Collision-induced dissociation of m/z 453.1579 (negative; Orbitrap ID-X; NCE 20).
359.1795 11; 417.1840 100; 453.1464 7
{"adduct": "[M+Cl]-", "formula": "C25H26N2O4", "smiles": "CCOc1ccccc1NC(=O)c1cccc(NC(=O)COc2c(C)cccc2C)c1"}
